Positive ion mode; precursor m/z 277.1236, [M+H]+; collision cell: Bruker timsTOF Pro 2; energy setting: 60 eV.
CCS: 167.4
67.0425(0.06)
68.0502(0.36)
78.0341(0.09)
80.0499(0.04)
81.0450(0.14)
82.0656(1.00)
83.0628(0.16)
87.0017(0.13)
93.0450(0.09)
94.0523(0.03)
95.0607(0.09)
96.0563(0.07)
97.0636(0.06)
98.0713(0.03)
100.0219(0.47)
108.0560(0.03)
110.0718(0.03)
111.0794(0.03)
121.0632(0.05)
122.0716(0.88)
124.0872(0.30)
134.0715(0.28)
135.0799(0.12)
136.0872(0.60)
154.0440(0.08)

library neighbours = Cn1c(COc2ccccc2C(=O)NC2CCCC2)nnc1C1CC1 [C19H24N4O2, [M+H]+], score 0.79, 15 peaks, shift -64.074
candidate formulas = C8H19ClF2N4O2 (-0.5 ppm), C12H16N6S (+2.2 ppm), C16H20O2S (-7.5 ppm), C14H16F4O (+9.4 ppm); 24 CHNOPSFCl formulas within 10 ppm
formula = C12H16N6S
name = 3-cyclopropyl-N-[(5-cyclopropyl-4-methyl-4H-1,2,4-triazol-3-yl)methyl]-1,2,4-thiadiazol-5-amine
smiles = Cn1c(CNc2nc(C3CC3)ns2)nnc1C1CC1
